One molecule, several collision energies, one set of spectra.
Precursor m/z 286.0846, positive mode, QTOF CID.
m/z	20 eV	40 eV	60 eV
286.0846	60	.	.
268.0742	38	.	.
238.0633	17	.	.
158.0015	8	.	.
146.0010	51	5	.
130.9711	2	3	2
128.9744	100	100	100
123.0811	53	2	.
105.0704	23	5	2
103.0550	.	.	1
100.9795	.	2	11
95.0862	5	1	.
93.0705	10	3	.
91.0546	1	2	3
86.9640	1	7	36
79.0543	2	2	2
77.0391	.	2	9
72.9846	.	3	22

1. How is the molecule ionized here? [M+H]+
2. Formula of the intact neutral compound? C13H16ClNO4
3. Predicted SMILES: c1(C(=O)NC2CC(O)C23CCOCC3)ccoc1Cl
